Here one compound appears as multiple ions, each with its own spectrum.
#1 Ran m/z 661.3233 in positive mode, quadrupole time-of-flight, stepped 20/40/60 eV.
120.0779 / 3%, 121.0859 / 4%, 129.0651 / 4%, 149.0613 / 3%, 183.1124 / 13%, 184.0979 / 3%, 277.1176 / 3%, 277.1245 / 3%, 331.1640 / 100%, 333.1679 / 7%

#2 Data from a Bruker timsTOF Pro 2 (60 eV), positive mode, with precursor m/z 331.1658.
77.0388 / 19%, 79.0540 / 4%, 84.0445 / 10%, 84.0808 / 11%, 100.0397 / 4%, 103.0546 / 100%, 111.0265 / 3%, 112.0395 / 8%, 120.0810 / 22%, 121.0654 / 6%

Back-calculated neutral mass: 330.1580 from 661.3233 as [2M+H]+; 330.1585 from 331.1658 as [M+H]+.
Anyone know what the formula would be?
C18H22N2O4
Main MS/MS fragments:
from the [2M+H]+ precursor, 183.1124 C9H15N2O2+; 149.0613 C9H9O2+; 129.0651 C5H9N2O2+
Proposed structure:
C(=O)(O)C(C)(NC(=O)C1CC(=O)N(CC2CC2)C1)c1ccccc1
